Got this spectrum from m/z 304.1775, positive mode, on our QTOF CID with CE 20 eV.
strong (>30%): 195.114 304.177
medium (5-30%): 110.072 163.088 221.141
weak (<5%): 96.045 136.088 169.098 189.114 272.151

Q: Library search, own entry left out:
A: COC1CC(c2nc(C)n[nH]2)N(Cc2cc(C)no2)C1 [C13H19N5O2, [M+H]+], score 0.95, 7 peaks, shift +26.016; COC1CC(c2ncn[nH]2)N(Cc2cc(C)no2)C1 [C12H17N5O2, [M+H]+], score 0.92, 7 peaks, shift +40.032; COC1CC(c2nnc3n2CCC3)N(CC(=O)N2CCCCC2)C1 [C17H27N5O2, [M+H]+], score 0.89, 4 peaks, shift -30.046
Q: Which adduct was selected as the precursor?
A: [M+H]+
Q: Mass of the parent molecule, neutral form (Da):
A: 303.1695
Q: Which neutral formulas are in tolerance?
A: C12H22FN5O3 (-1.5 ppm), C15H21N5O2 (+2.3 ppm), C14H26ClN3O2 (-3.7 ppm), C12H25ClF3N3 (+4.3 ppm), C9H23F2N5O4 (-5.2 ppm); 14 CHNOPSFCl formulas within 10 ppm
Q: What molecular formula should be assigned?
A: C15H21N5O2
Q: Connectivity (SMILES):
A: COC1CC(c2nc(C3CC3)n[nH]2)N(Cc2cc(C)no2)C1
